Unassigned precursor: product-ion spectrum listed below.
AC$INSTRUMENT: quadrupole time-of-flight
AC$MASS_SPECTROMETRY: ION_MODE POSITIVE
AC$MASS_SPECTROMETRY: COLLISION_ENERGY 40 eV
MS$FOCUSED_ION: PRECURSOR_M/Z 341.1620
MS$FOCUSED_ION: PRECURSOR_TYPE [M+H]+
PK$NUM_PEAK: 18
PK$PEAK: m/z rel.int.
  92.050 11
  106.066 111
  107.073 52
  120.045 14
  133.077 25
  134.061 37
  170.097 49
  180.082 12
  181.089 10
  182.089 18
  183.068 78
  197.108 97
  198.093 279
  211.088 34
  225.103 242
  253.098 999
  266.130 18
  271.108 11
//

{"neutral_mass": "340.1535", "precursor_ion": "C18H21N4O3+", "fragments": "253.098 C15H13N2O2+, 225.103 C14H13N2O+, 197.108 C13H13N2+, 107.073 C7H9N+, 106.066 C7H8N+", "formula": "C18H20N4O3", "rdbe": "11", "groups": "amide; benzene ring; pyridine", "name": "N-methyl-2-({3-[2-(6-methylpyridin-3-yl)acetamido]phenyl}formamido)acetamide", "smiles": "CNC(=O)CNC(=O)c1cccc(NC(=O)Cc2ccc(C)nc2)c1"}
